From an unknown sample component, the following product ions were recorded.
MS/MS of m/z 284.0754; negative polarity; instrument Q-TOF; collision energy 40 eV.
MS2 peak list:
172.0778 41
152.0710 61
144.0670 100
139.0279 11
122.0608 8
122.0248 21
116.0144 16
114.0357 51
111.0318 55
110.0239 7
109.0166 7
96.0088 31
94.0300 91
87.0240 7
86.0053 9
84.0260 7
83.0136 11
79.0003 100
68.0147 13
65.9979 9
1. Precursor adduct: [M-H]-
2. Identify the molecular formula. C10H14F3NO5
3. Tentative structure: O=C(O)CC1COCCN1C(=O)COCC(F)(F)F
4. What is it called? 2-{4-[2-(2,2,2-trifluoroethoxy)acetyl]morpholin-3-yl}acetic acid
